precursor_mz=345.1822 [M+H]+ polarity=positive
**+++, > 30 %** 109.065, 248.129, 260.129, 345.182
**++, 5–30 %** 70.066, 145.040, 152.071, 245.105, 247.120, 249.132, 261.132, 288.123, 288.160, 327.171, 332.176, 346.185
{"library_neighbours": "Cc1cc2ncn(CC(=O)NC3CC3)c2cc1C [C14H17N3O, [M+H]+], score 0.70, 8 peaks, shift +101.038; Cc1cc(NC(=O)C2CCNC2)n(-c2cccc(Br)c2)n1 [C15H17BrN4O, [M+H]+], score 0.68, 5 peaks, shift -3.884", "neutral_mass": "344.1736", "candidate_formulas": "C20H20N6 (-0.1 ppm), C12H21F5N6 (+0.4 ppm), C19H24N2O4 (+3.8 ppm), C14H30F2N2OS2 (-5.3 ppm), C19H27ClF2O (+8.9 ppm); 52 CHNOPSFCl formulas within 10 ppm", "formula": "C19H24N2O4", "neutral_losses": "H2O (water) to 327.171", "smiles": "COc1ccc(NC(=O)C2C3CCCC32)cc1OCC(=O)NC1CC1", "name": "N-{3-[(cyclopropylcarbamoyl)methoxy]-4-methoxyphenyl}bicyclo[3.1.0]hexane-6-carboxamide", "instrument": "Bruker timsTOF Pro 2", "collision_energy": "20 eV", "ccs": "186.8"}
